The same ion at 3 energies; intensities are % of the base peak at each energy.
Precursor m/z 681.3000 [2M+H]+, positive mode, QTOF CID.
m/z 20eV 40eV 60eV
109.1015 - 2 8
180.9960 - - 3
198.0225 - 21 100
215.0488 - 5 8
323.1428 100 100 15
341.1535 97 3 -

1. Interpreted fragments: 198.0225 C8H8NO3S+
2. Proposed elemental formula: C16H24N2O4S
3. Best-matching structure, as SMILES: Cc1c(C(=O)NCC2(O)CCCCCC2)cccc1S(N)(=O)=O
